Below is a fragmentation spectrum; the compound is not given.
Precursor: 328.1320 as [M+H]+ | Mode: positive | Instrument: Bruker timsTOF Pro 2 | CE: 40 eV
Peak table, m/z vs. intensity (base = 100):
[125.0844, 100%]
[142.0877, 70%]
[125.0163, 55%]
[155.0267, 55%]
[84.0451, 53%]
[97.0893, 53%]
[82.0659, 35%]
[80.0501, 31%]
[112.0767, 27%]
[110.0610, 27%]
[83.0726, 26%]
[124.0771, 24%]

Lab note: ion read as [M+H]+, so M = 328.1320 - 1.0073 = 327.1247 Da.
Accurate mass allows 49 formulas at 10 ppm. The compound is C16H22ClNO4 (+3.0 ppm, 6 rings plus double bonds).
Main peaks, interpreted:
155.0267 C8H8ClO+, loss of C8H15NO3
142.0877 C7H12NO2+, loss of C9H11ClO2
125.0844 C7H11NO+, loss of C9H12ClO3
125.0163 C7H6Cl+, loss of C9H17NO4; chlorobenzyl
97.0893 C6H11N+, loss of C10H12ClO4
84.0451 C4H6NO+, loss of C12H17ClO3
82.0659 C5H8N+, loss of C11H15ClO4
Annotation: COCC1CC(OC)CN1C(=O)COc1ccc(Cl)cc1C, C16H22ClNO4
